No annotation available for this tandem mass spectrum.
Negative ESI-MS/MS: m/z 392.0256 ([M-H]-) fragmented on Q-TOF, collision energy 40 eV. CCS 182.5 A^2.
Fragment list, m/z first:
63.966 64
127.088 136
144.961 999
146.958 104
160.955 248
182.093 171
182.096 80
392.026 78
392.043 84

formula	C14H17Cl2N3O4S
smiles	O=S(=O)(NCC(=O)N1CCCN(C)C(=O)C1)c1c(Cl)cccc1Cl
name	2,6-dichloro-N-[2-(4-methyl-3-oxo-1,4-diazepan-1-yl)-2-oxoethyl]benzene-1-sulfonamide
